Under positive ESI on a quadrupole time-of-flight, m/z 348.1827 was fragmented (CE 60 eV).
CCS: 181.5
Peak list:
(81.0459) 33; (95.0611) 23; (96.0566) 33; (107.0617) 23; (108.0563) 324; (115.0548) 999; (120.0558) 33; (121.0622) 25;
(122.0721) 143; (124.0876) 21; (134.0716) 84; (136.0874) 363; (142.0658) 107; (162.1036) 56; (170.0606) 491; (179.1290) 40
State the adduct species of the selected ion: [M+H]+. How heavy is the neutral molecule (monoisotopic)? 347.1746. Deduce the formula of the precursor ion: C20H22N5O+. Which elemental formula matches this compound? C20H21N5O. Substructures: amide, aniline nitrogen, benzene ring. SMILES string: C1CCN(C(=O)c2ccc(-c3ccccc3)[nH]2)CCN1c1cccnn1.
